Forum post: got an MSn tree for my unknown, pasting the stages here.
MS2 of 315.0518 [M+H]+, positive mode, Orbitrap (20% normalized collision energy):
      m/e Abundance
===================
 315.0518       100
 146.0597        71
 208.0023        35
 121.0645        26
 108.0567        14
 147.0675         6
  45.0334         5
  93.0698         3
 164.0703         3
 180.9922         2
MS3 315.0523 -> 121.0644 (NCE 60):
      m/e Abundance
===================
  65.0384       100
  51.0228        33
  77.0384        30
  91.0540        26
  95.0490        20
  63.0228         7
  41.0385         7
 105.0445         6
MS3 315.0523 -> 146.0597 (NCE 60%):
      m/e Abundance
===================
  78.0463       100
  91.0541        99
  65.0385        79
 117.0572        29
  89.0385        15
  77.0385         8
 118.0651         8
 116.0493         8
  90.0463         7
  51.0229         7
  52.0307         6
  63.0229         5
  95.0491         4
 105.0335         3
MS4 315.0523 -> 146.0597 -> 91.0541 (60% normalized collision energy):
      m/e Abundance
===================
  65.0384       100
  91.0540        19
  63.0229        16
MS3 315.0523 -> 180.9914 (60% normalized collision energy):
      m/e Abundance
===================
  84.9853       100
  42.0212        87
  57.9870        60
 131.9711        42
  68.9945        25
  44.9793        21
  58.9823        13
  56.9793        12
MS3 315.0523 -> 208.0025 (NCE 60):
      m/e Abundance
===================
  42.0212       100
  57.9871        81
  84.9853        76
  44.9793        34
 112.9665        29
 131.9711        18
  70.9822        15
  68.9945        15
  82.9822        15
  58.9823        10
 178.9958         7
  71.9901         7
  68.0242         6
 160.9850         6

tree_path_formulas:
C12H10F3N4OS+ -(C4HF3N4S)-> C8H9O+
FORMULA	C12H9F3N4OS
SMILES	Cc1cccc(OCc2nn3c(C(F)(F)F)nnc3s2)c1
